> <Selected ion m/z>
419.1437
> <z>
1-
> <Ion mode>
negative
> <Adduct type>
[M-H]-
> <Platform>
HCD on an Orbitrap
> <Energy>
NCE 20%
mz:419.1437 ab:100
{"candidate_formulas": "C24H24N2O3S (+0.5 ppm), C16H20N8O6 (+0.9 ppm), C13H27ClF2N6O3S (-2.9 ppm), C18H27Cl2FN4O2 (+3.5 ppm); 93 CHNOPSFCl formulas within 5 ppm", "formula": "C24H24N2O3S"}
